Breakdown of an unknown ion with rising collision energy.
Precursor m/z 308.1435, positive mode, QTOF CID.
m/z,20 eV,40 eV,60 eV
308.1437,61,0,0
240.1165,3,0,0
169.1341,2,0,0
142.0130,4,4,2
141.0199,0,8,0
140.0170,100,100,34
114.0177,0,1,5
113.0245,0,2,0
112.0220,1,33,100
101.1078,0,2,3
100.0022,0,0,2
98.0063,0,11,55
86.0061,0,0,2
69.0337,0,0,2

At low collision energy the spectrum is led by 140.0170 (C6H6NOS+); at high energy, 112.0220 (C5H6NS+) takes over.
Which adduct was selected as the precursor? [M+H]+. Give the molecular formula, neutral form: C15H21N3O2S. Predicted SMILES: O=C(CCc1nccs1)N1CCCN(C(=O)C2CC2)CC1. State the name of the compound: 1-(4-cyclopropanecarbonyl-1,4-diazepan-1-yl)-3-(1,3-thiazol-2-yl)propan-1-one.
